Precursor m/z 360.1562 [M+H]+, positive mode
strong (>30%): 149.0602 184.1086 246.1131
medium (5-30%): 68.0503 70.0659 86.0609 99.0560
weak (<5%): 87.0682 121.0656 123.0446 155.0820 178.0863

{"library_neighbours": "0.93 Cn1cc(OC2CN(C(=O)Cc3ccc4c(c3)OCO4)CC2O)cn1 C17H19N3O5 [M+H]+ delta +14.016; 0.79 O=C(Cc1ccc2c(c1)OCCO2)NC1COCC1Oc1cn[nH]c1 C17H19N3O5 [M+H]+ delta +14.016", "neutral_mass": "359.1481", "formula": "C18H21N3O5", "diagnostic_ions": "70.0659 = pyrrolinium (proline/pyrrolidine immonium)", "rdbe": "10", "smiles": "Cn1cc(OC2CN(C(=O)Cc3ccc4c(c3)OCCO4)CC2O)cn1", "instrument": "Bruker timsTOF Pro 2", "collision_energy": "40 eV", "ccs": "192.0"}
